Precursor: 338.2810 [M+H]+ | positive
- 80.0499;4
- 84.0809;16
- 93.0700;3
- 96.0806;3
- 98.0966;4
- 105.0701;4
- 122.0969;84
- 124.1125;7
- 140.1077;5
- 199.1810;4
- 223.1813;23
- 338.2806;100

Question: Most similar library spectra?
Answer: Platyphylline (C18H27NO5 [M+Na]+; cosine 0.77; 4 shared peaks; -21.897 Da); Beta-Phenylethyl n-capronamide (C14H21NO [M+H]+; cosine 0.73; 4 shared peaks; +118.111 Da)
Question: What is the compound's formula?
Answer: C19H35N3O2
Question: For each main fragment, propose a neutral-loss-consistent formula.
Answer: 223.1813 C13H23N2O+; 122.0969 C8H12N+; 84.0809 C5H10N+
Question: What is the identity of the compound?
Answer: 1-{2-[(2,6-dimethylmorpholin-4-yl)methyl]pyrrolidin-1-yl}-3-(piperidin-4-yl)propan-1-one
Question: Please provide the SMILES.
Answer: CC1CN(CC2CCCN2C(=O)CCC2CCNCC2)CC(C)O1
Question: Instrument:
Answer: Bruker timsTOF Pro 2
Question: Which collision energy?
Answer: stepped 20/40/60 eV
Question: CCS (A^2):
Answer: 186.9
